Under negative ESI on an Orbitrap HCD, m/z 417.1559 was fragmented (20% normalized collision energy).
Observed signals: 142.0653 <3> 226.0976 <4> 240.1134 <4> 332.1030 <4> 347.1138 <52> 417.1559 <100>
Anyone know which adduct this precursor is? [M-H]-
Formula: C23H22N4O4
Output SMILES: CCCc1nnc(-c2cc3ccccc3n2CC(=O)Nc2ccc3c(c2)OCCO3)o1
